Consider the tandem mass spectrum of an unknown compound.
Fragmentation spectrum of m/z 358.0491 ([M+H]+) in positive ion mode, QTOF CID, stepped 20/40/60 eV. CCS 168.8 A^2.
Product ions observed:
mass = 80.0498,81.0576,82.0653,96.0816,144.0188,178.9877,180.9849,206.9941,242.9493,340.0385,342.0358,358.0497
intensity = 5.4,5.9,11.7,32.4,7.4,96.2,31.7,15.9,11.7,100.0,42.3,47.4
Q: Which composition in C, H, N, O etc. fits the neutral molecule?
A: C13H15ClF3NO3S
Q: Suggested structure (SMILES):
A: O=S(=O)(c1ccc(C(F)(F)F)cc1Cl)N1CC(C)C(CO)C1
